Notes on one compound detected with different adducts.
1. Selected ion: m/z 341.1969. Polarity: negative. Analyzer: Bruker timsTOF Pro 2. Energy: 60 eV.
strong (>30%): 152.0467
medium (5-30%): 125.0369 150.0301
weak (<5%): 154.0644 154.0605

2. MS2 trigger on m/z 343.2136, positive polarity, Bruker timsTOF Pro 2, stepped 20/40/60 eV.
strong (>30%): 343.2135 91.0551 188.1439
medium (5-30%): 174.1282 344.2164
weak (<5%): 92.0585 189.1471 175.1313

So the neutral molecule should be 342.2042 from 341.1969 as [M-H]-, 342.2063 from 343.2136 as [M+H]+.
FORMULA	C19H26N4O2
FRAGMENTS	from the [M-H]- precursor, 152.0467 C6H6N3O2-; 150.0301 C6H4N3O2-; 125.0369 C5H5N2O2-
SMILES	CN(CC1CCCCN1Cc1ccccc1)c1cc(=O)n(C)c(=O)[nH]1
